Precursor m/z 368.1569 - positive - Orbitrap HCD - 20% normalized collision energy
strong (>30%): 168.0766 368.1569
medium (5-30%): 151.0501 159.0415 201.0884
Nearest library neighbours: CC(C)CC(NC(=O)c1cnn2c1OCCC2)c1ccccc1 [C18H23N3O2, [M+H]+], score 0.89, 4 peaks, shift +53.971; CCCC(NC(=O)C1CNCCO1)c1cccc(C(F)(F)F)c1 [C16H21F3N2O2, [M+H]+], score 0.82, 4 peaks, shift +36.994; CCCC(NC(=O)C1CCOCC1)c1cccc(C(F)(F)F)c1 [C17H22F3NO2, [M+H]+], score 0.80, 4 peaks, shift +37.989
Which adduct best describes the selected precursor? [M+H]+
State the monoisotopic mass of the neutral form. 367.1508
Composition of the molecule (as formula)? C18H20F3N3O2
Can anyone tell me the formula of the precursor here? C18H21F3N3O2+
Molecular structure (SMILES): CC(C)C(NC(=O)c1cnn2c1OCCC2)c1cccc(C(F)(F)F)c1
